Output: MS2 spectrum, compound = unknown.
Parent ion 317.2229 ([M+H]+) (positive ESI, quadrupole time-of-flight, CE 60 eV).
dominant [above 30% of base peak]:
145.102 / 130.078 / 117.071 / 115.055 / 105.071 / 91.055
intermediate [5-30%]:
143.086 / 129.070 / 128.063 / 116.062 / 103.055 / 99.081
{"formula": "C19H28N2O2", "smiles": "CN(CC1CCOCC1)C(=O)NC1CCCCc2ccccc21"}
